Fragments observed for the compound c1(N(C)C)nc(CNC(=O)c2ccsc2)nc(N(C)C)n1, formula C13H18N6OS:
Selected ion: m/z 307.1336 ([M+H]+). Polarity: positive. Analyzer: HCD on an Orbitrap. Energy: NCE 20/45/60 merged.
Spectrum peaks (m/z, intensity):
-----
98.071 (20.8)
107.049 (2.4)
110.071 (46.1)
110.989 (100.0)
125.015 (3.3)
140.026 (6.6)
168.021 (13.7)
180.124 (3.1)
210.068 (6.7)
289.123 (6.5)
307.133 (92.4)
-----
